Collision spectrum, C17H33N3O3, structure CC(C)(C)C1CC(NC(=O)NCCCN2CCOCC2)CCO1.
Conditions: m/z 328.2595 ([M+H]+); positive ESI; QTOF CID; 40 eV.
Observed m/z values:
Large, over 30%: [171.113 [C8H15N2O2+]]
Medium, 5 to 30%: [241.191 [C13H25N2O2+]; 128.107 [C7H14NO+]; 101.072 [C4H9N2O+]; 100.076 [C5H10NO+]]
Small, up to 5%: [169.134 [C9H17N2O+]; 157.097 [C7H13N2O2+]; 127.087 [C6H11N2O+]]
